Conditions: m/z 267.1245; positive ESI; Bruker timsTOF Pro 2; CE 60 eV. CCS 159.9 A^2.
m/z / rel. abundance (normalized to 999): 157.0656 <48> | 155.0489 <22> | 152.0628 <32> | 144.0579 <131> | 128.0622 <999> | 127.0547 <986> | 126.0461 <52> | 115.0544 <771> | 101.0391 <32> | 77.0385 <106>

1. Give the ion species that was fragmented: [M+H]+
2. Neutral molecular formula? C15H14N4O
3. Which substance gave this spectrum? 1-cyclopropyl-5-[(naphthalen-1-yloxy)methyl]-1H-1,2,3,4-tetrazole
4. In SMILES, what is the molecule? c1(COc2cccc3ccccc23)nnnn1C1CC1
